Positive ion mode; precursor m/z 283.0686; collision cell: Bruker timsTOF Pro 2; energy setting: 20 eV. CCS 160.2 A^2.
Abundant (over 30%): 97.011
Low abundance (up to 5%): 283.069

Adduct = [M+H]+
Neutral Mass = 282.0609
Candidate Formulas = C11H14N4OS2 (+1.5 ppm), C9H16FN2O3PS (+3.5 ppm), C10H10N4O6 (+4.6 ppm), C8H12F2N4O3S (+5.3 ppm), C5H14ClF3N6S (-9.9 ppm); 47 CHNOPSFCl formulas within 10 ppm
Formula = C11H14N4OS2
Fragments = 97.011 C5H5S+
Groups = thioether; thiophene
Smiles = c1csc(Cn2nnnc2SCC2CCCO2)c1
Name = 5-{[(oxolan-2-yl)methyl]sulfanyl}-1-[(thiophen-2-yl)methyl]-1H-1,2,3,4-tetrazole
